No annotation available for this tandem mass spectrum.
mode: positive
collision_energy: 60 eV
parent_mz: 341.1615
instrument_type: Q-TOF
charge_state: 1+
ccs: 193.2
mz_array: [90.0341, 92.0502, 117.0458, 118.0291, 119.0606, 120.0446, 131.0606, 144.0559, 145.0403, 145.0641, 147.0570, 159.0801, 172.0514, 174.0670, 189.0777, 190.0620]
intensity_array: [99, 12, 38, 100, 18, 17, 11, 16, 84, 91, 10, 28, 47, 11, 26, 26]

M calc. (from [M+H]+): 341.1615 - 1.0073 = 340.1542 Da
Filtering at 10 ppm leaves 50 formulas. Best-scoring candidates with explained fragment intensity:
C11H20N10OS 0.0 ppm, 100%
C18H20N4O3 +2.0 ppm, 100%
C12H21N8O2P +5.0 ppm, 100%
C11H17FN10O2 +6.5 ppm, 100%
Rather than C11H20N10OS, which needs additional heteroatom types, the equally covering C18H20N4O3 is selected (+2.0 ppm, RDBE 11).
Taking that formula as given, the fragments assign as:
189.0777 C9H9N4O+, loss of C9H12O2
172.0514 C9H6N3O+, loss of C9H15NO2
120.0446 C7H6NO+, loss of C11H15N3O2
118.0291 C7H4NO+, loss of C11H17N3O2
90.0341 C6H4N+, loss of C12H17N3O3
Pieces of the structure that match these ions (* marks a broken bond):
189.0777 *N(*)C(=O)c1ccc(-n2cncn2)cc1
172.0514 *C(=O)c1ccc(-n2cncn2)cc1
In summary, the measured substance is O=C(O)C1CC2CCCCC2N1C(=O)c1ccc(-n2cncn2)cc1, of composition C18H20N4O3.
